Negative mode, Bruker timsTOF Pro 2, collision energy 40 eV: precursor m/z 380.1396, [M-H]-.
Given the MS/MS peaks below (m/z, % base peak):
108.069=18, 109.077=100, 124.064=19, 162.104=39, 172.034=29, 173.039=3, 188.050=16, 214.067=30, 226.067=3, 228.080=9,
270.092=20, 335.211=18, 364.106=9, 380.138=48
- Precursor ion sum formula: C16H22N5O4S-
- Give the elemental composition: C16H23N5O4S
- Predicted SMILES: CC(C)c1nc(S(=O)(=O)NCC2CCC(c3nc(C4CC4)no3)O2)c[nH]1
